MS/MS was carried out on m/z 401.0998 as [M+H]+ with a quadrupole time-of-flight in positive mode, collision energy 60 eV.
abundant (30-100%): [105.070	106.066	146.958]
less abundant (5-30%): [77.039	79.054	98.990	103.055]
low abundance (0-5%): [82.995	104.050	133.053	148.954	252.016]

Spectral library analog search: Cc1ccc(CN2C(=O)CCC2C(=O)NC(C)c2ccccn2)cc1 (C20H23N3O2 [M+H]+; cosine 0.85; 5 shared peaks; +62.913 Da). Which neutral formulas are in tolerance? C13H22Cl2N4O6 (+2.2 ppm), C20H20N2O3S2 (+2.5 ppm), C15H13ClN10O2 (+3.4 ppm), C12H14ClF5N8 (-6.2 ppm); 214 CHNOPSFCl formulas within 10 ppm. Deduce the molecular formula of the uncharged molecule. C20H20N2O3S2. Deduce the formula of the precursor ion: C20H21N2O3S2+. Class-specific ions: 77.039 = phenyl. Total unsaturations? 12. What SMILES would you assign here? O=C(Cc1ccc(NS(=O)(=O)c2cccs2)cc1)NCCc1ccccc1.
